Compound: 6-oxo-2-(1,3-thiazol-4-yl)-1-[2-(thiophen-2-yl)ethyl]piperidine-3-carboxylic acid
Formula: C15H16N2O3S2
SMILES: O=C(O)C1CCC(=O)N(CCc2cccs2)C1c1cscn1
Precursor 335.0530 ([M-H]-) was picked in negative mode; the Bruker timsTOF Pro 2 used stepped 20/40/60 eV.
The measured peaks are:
strong (>30%): 291.0640 [C14H15N2OS2-] 335.0543 [C15H15N2O3S2-]
medium (5-30%): 111.0272 [C6H7S-] 138.0383 [C7H8NS-] 147.0560 181.0443 [C8H9N2OS-]
weak (<5%): 96.0041 [C5H4S-] 97.0118 [C5H5S-] 136.0218 [C7H6NS-]
